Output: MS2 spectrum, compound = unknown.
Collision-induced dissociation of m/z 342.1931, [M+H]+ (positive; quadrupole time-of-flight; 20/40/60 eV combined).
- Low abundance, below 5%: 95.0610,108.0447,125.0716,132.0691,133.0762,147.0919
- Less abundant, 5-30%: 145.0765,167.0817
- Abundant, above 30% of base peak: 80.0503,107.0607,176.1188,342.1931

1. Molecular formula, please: C18H23N5O2
2. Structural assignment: CC(=O)NCc1cc(OC2CCN(Cc3ccnc(N)c3)C2)ccn1
